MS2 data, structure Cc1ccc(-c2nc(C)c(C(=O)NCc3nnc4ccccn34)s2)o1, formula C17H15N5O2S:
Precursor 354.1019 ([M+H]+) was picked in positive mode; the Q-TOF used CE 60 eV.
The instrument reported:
     mass Intensity
===================
  70.9954        26
  78.0341        19
  93.0454        20
 108.0452        10
 109.0113        14
 120.0561        40
 125.0060        26
 132.0562        18
 134.0603         5
 137.0062       100
 178.0326        58
 206.0276        36
CCS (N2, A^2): 190.8
